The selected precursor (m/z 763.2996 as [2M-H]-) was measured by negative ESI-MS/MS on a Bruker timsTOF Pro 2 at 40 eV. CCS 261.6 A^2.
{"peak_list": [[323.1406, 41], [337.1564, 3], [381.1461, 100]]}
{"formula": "C21H22N2O5", "fragments": "381.1461 C21H21N2O5-; 323.1406 C19H19N2O3-", "smiles": "Cc1ccc(N2CCCC2=O)c(C(=O)NCc2cccc(OCC(=O)O)c2)c1"}
